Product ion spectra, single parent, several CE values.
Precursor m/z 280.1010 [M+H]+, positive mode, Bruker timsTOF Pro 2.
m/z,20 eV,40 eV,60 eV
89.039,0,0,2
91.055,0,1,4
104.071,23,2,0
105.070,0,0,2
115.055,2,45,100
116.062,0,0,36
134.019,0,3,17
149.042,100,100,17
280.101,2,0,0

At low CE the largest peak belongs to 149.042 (C9H9S+); by high CE, 115.055 (C9H7+) is largest.
{"fragments": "149.042 C9H9S+; 134.019 C8H6S+; 116.062 C9H8+; 115.055 C9H7+; 104.071 C4H10NO2+", "formula": "C14H17NO3S", "smiles": "CC(C(=O)O)N(C)C(=O)C1SCCc2ccccc21", "name": "2-[1-(3,4-dihydro-1H-2-benzothiopyran-1-yl)-N-methylformamido]propanoic acid"}
